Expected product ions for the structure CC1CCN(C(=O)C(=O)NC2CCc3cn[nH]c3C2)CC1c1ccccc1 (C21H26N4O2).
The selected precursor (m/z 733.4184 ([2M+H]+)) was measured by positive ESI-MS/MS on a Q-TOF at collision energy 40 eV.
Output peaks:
x: [367.214, 209.104, 202.123, 121.076]
height: [100, 3, 7, 9]
assignment: ["C21H27N4O2+", "C9H13N4O2+", "C13H16NO+", "C7H9N2+"]
Ion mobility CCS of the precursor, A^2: 266.8
